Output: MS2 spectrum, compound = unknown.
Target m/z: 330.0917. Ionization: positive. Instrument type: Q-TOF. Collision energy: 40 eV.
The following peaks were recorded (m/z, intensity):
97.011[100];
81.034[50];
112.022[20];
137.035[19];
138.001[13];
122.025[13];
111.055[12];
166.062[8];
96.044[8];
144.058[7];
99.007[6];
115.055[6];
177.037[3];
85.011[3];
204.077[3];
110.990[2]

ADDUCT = [M+H]+
NEUTRAL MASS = 329.0834
FORMULA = C16H15N3O3S
GROUPS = amide; furan; thiophene
SMILES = Cn1nc(C(=O)N(Cc2ccco2)Cc2cccs2)ccc1=O
NAME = N-[(furan-2-yl)methyl]-1-methyl-6-oxo-N-[(thiophen-2-yl)methyl]-1,6-dihydropyridazine-3-carboxamide
